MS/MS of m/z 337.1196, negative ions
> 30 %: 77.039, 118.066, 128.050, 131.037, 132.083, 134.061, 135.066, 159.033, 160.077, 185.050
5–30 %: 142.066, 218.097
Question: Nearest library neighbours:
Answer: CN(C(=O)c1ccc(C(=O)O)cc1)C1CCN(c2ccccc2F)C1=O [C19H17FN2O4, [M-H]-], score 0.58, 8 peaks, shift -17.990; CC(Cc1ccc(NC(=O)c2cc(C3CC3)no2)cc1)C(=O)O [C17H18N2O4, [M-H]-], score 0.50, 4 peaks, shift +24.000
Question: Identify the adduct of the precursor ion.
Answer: [M-H]-
Question: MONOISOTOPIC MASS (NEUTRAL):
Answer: 338.1267
Question: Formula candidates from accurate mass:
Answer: C19H18N2O4 (+0.6 ppm), C14H19ClN6O2 (+3.2 ppm), C12H23FN4O2S2 (+6.6 ppm), C14H21ClF6 (+9.7 ppm); 73 CHNOPSFCl formulas within 10 ppm
Question: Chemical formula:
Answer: C19H18N2O4
Question: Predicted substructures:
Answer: carboxylic acid; amide; lactam; benzene ring
Question: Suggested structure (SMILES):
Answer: C1CN(c2ccccc2)C(=O)C1N(C)C(=O)c1cccc(C(=O)O)c1
Question: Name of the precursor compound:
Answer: 3-[methyl(2-oxo-1-phenylpyrrolidin-3-yl)carbamoyl]benzoic acid
Question: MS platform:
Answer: Bruker timsTOF Pro 2
Question: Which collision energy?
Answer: 40 eV
Question: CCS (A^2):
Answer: 192.1
